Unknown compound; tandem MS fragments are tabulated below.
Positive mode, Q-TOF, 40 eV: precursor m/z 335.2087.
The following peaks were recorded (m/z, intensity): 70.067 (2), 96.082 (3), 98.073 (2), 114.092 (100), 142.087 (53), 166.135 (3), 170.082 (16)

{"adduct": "[M+H]+", "neutral_mass": "334.2005", "precursor_ion": "C17H27N4O3+", "fragments": "170.082 C8H12NO3+, 166.135 C9H16N3+, 142.087 C7H12NO2+, 114.092 C6H12NO+", "formula": "C17H26N4O3", "rdbe": "7", "groups": "amide; lactam; alcohol; pyrazole", "smiles": "Cc1c(NC(=O)CN2CCCCC(O)C2=O)cnn1C1CCCC1", "name": "N-(1-cyclopentyl-5-methyl-1H-pyrazol-4-yl)-2-(3-hydroxy-2-oxoazepan-1-yl)acetamide"}
